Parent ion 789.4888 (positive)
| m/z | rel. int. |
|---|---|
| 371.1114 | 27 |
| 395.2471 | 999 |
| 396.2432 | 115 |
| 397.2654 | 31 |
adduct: [2M+H]+
formula: C20H34N4O2S
fragments: 395.2471 C20H35N4O2S+
instrument: Bruker timsTOF Pro 2
collision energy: 40 eV
ccs: 274.5
